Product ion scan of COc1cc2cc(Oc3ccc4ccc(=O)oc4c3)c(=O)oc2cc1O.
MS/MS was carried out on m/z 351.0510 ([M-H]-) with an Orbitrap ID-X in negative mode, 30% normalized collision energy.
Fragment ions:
#|mass/charge|norm. int.
1|336.0262|100
2|190.9979|37
3|351.0494|21
4|163.0035|6
5|206.0211|5
6|308.0308|4
7|149.0605|3
8|280.0371|2
